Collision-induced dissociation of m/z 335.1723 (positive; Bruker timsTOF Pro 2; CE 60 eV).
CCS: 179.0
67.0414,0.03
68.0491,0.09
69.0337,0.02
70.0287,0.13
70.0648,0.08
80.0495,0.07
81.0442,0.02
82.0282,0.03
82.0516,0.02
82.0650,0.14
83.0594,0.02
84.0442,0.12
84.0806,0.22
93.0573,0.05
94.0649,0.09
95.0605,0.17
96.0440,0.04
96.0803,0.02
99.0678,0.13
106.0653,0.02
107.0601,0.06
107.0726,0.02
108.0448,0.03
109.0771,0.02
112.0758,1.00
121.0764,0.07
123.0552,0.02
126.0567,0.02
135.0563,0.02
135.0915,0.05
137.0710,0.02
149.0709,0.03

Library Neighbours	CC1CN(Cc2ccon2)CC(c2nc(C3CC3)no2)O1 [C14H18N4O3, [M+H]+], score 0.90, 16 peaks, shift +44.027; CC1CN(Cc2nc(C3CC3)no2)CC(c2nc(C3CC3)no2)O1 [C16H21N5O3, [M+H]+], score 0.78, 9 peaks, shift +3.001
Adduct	[M+H]+
Formula	C16H22N4O4
Smiles	COCc1cc(CN2CC(C)OC(c3nc(C4CC4)no3)C2)no1
